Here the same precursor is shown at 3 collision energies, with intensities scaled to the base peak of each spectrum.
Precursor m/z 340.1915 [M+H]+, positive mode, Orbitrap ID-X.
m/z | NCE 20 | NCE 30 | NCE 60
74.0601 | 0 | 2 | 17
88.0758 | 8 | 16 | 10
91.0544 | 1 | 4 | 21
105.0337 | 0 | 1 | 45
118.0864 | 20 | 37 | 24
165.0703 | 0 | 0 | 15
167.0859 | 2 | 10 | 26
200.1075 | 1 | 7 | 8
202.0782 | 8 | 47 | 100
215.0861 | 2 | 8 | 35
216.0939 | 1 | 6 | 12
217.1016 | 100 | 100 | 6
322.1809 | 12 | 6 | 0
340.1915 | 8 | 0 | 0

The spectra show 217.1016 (C17H13+) as the strongest signal at low energy, with 202.0782 (C16H10+) taking its place at high energy.
1. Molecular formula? C21H25NO3
2. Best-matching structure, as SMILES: OCCN(CC#CCC(O)(c1ccccc1)c1ccccc1)CCO
